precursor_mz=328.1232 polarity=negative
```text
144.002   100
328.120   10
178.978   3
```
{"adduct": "[M-H]-", "candidate_formulas": "C15H21ClFN3O2 (-0.5 ppm), C8H21ClFN9S (-2.6 ppm), C13H25F2NO2S2 (+3.0 ppm); 19 CHNOPSFCl formulas within 5 ppm", "formula": "C15H21ClFN3O2", "smiles": "C(COC)N1CCC(CNC(=O)Nc2ccc(F)c(Cl)c2)C1", "instrument": "Orbitrap ID-X", "collision_energy": "NCE 20/30/60 merged"}
